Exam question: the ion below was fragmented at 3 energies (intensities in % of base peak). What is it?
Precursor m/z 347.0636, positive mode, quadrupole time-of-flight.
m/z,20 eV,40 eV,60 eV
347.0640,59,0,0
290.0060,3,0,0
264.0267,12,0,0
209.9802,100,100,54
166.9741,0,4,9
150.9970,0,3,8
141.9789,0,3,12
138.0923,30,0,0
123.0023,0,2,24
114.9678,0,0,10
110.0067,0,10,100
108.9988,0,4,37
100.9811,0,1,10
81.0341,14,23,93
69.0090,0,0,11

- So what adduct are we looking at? [M+H]+
- Key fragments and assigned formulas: 264.0267 C11H10N3OS2+; 209.9802 C7H4N3OS2+; 138.0923 C8H12NO+; 81.0341 C5H5O+
- Which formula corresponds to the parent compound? C15H14N4O2S2
- Putative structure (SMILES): O=C(Nc1nnc(-c2ccsc2)s1)N(Cc1ccoc1)C1CC1
